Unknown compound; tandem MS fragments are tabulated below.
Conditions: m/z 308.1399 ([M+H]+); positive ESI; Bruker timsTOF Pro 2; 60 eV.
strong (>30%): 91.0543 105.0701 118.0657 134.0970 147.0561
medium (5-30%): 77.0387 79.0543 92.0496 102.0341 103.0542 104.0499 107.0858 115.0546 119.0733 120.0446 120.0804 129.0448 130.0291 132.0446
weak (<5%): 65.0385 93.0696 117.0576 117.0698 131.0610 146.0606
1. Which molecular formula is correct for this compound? C18H17N3O2
2. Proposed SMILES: Cc1cccc(C)c1NC(=O)Cn1cnc2ccccc2c1=O
3. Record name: N-(2,6-dimethylphenyl)-2-(4-oxo-3,4-dihydroquinazolin-3-yl)acetamide
